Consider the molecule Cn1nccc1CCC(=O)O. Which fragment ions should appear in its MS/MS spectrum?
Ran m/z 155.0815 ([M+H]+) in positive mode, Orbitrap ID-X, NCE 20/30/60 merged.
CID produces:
42.0337,0.05
54.0336,0.03
55.0414,0.02
68.0491,0.05
95.0600,1.00
96.0679,0.03
109.0758,0.06
137.0708,0.03
155.0814,0.81
